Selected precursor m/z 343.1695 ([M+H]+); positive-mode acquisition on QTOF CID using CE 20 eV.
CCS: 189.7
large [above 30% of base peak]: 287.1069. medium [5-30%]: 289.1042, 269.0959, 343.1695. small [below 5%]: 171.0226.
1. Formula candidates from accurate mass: C16H26N2O4S (+2.6 ppm), C15H29Cl2FN2O (-5.5 ppm), C13H24F2N2O6 (+5.8 ppm), C21H26O2S (-9.1 ppm), C13H28ClFN4OS (-10.0 ppm); 57 CHNOPSFCl formulas within 10 ppm
2. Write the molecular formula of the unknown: C16H26N2O4S
3. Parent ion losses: C4H8 (butene) to 287.1069
4. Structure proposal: Cc1nc(NCC(O)C2CCOCC2)sc1C(=O)OC(C)(C)C
